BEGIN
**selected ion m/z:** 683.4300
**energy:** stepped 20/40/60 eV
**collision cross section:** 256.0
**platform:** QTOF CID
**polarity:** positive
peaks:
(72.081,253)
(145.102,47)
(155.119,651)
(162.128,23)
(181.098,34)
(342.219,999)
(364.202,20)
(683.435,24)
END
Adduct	[2M+H]+
Neutral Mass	341.2103
Formula	C20H27N3O2
Name	1-[(1-cyclopropyl-5-oxopyrrolidin-3-yl)methyl]-3-[2-(2,3-dihydro-1H-inden-2-yl)ethyl]urea
Smiles	O=C(NCCC1Cc2ccccc2C1)NCC1CC(=O)N(C2CC2)C1
